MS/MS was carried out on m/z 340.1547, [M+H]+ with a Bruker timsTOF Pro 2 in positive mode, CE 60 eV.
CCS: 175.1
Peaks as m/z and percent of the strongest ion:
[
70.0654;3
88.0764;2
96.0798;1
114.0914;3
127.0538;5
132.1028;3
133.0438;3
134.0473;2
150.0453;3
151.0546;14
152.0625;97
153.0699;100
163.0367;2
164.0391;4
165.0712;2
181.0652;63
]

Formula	C20H21NO4
Smiles	CC1COC(CO)CN1C(=O)Cc1cc2c(ccc3ccccc32)o1
